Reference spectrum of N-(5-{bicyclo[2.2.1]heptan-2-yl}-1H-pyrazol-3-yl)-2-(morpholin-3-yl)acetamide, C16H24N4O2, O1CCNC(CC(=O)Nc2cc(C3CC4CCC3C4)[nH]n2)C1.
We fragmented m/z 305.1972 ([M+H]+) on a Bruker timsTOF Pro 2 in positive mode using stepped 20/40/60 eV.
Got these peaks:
TALL [over 30%]: 202.135 [C12H16N3+] / 220.146 [C12H18N3O+] | MEDIUM [5 to 30%]: 86.061 [C4H8NO+] / 95.086 [C7H11+] / 178.135 [C10H16N3+] / 305.198 [C16H25N4O2+] | SHORT [up to 5%]: 244.145 [C14H18N3O+]
